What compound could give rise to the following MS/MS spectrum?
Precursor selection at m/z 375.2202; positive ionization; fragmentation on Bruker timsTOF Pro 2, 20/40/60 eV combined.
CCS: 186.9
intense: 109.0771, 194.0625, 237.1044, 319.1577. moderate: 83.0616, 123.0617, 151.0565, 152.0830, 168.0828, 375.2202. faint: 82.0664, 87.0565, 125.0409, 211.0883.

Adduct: [M+H]+
Formula: C20H27FN4O2
Smiles: Cc1nn(C(C)(C)C)cc1C(C)NC(=O)N1CCOc2cccc(F)c2C1
Name: N-[1-(1-tert-butyl-3-methyl-1H-pyrazol-4-yl)ethyl]-6-fluoro-2,3,4,5-tetrahydro-1,4-benzoxazepine-4-carboxamide
